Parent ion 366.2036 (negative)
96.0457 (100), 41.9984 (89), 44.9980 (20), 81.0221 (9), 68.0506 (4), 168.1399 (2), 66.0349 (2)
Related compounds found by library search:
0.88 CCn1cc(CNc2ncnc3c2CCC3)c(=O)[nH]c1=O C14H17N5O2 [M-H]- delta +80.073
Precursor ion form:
[M+HCOO]-
Molecule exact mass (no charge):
321.2052
Candidate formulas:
C17H27N3O3 (+0.5 ppm), C10H27N9OS (-1.7 ppm), C14H28FN3O4 (-3.1 ppm); 7 CHNOPSFCl formulas within 5 ppm
Which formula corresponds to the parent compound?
C17H27N3O3
Give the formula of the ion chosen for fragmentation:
C18H28N3O5-
Note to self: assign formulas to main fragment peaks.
96.0457 C5H6NO-, 68.0506 C4H6N-, 41.9984 CNO-
Diagnostic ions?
41.9984 = cyanate
Structural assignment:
c1(=O)[nH]c(=O)n(CC)cc1CNC(=O)CCCC1CCCCC1
Instrument:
Orbitrap ID-X
Energy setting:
NCE 60
